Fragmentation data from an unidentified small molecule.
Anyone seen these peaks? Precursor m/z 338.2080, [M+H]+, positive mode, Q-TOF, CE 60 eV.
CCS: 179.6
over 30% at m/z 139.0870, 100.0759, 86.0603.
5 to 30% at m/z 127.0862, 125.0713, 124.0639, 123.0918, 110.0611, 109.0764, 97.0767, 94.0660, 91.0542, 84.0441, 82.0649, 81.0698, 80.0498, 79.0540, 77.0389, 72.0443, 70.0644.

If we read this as [M+H]+, the neutral should be 338.2080 - 1.0073 = 337.2007 Da.
10 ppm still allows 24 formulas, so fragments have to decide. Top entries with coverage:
C17H27N3O4 +1.7 ppm, 100%
C15H24FN7O -5.7 ppm, 100%
C17H28ClN5 -7.7 ppm, 97%
C13H23N9O2 +9.6 ppm, 100%
Same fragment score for C17H27N3O4 and C13H23N9O2; reported formula C17H27N3O4 (error +1.7 ppm, RDBE 6).
So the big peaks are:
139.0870 C7H11N2O+, loss of C10H17NO3
127.0862 C6H11N2O+, loss of C11H17NO3
125.0713 C6H9N2O+, loss of C11H19NO3
100.0759 C5H10NO+, loss of C12H18N2O3; methylene-morpholinium
86.0603 C4H8NO+, loss of C13H20N2O3
Bond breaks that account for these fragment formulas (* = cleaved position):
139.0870 *COc1c(C)nn(C)c1C
127.0862 *Oc1c(C)nn(C)c1C
125.0713 *Oc1c(C)nn(C)c1C
86.0603 *C1COCCN1*
Note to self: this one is Cc1nn(C)c(C)c1OCC(=O)N1CCOCC1C1CCCC1O, C17H27N3O4.
